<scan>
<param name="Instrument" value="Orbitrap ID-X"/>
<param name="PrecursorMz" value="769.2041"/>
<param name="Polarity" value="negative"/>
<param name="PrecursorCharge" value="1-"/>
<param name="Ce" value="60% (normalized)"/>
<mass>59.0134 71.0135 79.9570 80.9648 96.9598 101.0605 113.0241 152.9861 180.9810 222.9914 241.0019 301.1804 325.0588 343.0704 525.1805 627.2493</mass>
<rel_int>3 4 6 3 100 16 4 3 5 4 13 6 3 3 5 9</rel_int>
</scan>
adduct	[M-H]-
formula	C31H46O18S2
smiles	C=C1C2CCC3C4(C)CC(OC5OC(CO)C(OS(=O)(=O)O)C(OS(=O)(=O)O)C5OC(=O)CC(C)C)CC(C(=O)O)(C(=O)O)C4CCC3(C2)C1O
name	Carboxyatractyloside
